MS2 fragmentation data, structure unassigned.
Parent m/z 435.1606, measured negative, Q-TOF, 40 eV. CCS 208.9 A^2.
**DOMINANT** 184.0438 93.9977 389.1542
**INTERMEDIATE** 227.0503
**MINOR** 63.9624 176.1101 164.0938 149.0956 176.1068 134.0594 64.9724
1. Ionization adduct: [M+HCOO]-
2. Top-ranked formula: C20H26N2O4S
3. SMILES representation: CCCOc1ccc(CNC(=O)c2cc(S(=O)(=O)NC)ccc2C)c(C)c1
4. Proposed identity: 2-methyl-N-[(2-methyl-4-propoxyphenyl)methyl]-5-(methylsulfamoyl)benzamide
